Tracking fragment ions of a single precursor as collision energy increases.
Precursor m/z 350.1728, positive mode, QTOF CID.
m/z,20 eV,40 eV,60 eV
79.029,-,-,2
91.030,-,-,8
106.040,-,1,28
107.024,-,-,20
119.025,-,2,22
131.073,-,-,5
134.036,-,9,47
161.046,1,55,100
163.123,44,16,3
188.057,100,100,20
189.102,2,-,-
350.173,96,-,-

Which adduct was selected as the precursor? [M+H]+
Product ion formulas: 188.057 C8H6N5O+; 163.123 C10H15N2+; 134.036 C6H4N3O+; 119.025 C6H3N2O+; 106.040 C5H4N3+
Write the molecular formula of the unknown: C18H19N7O
Annotation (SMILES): c1nc(-n2nccn2)ccc1NC(=O)N1CCC(c2cccnc2)CC1
